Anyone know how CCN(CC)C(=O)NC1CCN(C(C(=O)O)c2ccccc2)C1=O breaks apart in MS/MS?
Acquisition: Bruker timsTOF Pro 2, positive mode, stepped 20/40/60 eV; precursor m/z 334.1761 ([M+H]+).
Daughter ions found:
[
72.0447; 48
74.0967; 21
77.0390; 5
79.0545; 14
91.0549; 52
100.0765; 100
106.0660; 3
107.0499; 11
118.0658; 58
132.0816; 11
135.0448; 17
161.1082; 40
187.0871; 8
189.1027; 78
215.0821; 64
217.0974; 26
260.1762; 16
261.0871; 42
288.1712; 60
334.1768; 42
]
CCS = 181.2
